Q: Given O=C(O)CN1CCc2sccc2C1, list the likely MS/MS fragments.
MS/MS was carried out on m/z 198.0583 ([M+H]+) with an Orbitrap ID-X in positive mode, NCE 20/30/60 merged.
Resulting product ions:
88.0389(100)
42.0337(50)
60.0441(37)
198.0584(34)
111.0260(8)
